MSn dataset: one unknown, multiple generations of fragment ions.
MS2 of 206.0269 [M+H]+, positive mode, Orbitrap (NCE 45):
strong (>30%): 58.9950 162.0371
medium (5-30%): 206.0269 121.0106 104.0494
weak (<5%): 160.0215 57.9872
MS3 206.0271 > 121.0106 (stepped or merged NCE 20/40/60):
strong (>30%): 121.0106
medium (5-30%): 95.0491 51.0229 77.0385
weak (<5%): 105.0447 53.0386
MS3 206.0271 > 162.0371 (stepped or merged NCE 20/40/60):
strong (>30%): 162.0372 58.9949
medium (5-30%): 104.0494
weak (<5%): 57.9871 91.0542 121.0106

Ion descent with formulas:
C10H8NO2S+ -(CO2)-> C9H8NS+
{"formula": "C10H7NO2S", "smiles": "O=C(O)c1cnc(-c2ccccc2)s1"}
